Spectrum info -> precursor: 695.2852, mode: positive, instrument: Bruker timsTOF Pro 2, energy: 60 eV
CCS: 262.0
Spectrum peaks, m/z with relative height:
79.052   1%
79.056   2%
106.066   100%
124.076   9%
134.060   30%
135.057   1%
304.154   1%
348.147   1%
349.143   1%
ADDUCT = [2M+H]+
FORMULA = C19H17N5O2
FRAGMENTS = 106.066 C7H8N+
RDBE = 14
GROUPS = benzene ring, pyridine, imidazole
SMILES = Cc1cnc(-c2nc(-c3cccc(-n4c(C)c[nH]c4=O)c3)no2)c(C)c1
